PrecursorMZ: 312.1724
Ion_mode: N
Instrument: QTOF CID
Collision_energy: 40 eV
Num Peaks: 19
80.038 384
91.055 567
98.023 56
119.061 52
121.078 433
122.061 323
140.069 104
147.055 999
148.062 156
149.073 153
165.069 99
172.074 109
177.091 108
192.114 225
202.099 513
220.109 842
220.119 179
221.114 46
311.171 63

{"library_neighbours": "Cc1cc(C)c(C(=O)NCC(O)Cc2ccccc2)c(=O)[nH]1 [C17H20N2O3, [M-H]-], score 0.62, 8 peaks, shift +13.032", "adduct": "[M-H]-", "neutral_mass": "313.1790", "formula": "C18H23N3O2", "fragments": "220.109 C11H14N3O2-, 202.099 C11H12N3O-, 147.055 C8H7N2O-, 121.078 C7H9N2-, 91.055 C7H7-", "smiles": "CC(NC(=O)C1CCn2ccnc2C1)C(O)Cc1ccccc1", "name": "N-(3-hydroxy-4-phenylbutan-2-yl)-5H,6H,7H,8H-imidazo[1,2-a]pyridine-7-carboxamide"}
